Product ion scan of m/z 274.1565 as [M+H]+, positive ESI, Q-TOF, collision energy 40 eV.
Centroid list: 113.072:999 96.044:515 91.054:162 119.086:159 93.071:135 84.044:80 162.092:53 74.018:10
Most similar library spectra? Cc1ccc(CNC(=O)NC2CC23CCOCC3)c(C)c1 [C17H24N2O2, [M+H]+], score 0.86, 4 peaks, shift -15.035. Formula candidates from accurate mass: C15H19N3O2 (+5.5 ppm), C12H23ClF3N (+7.7 ppm), C10H20ClN7 (+8.6 ppm), C20H19N (-9.2 ppm); 14 CHNOPSFCl formulas within 10 ppm. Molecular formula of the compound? C15H19N3O2. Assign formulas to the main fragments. 162.092 C10H12NO+, 119.086 C9H11+, 113.072 C5H9N2O+, 96.044 C5H6NO+, 93.071 C7H9+, 91.054 C7H7+, 84.044 C4H6NO+. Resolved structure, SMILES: Cc1cc(CNC(=O)NCCc2ccccc2C)no1. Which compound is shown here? 3-[(5-methyl-1,2-oxazol-3-yl)methyl]-1-[2-(2-methylphenyl)ethyl]urea.
